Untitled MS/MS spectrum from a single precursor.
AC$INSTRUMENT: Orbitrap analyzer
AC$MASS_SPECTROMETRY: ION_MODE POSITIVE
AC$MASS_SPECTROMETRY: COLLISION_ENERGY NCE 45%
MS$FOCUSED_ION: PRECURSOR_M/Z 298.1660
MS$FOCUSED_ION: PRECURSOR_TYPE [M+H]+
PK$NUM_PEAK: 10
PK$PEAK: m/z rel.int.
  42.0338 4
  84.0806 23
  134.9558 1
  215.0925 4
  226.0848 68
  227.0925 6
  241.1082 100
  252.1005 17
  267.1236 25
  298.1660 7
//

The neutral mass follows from [M+H]+ as 298.1660 - 1.0073 = 297.1587 Da.
Of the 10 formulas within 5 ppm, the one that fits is C16H19N5O (-0.8 ppm, RDBE 10).
What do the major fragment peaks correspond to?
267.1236 C15H15N4O+, loss of methylamine (CH5N)
252.1005 C14H12N4O+, loss of C2H8N
241.1082 C13H13N4O+, loss of C3H7N
227.0925 C12H11N4O+, loss of C4H9N
226.0848 C12H10N4O+, loss of C4H10N
215.0925 C11H11N4O+, loss of C5H9N
84.0806 C5H10N+, loss of C11H10N4O
42.0338 C2H4N+, loss of C14H16N4O
Putative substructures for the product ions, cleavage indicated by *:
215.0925 *N(*)c1cc2c(nn1)Oc1ccccc1N2C
84.0806 *CCN(C)CC*
The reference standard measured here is Pipofezine, C16H19N5O, CN1CCN(c2cc3c(nn2)Oc2ccccc2N3C)CC1.
Compound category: Organonitrogen compounds / Amines
